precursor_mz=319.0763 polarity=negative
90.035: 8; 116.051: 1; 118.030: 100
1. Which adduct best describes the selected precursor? [M-H]-
2. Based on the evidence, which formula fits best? C15H16N2O4S
3. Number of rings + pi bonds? 9
4. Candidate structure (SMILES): CC(Oc1ccccc1C#N)C(=O)NC1(C(=O)O)CCSC1
5. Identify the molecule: 3-[2-(2-cyanophenoxy)propanamido]thiolane-3-carboxylic acid
6. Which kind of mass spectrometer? Bruker timsTOF Pro 2
7. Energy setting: 60 eV
8. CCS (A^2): 174.4
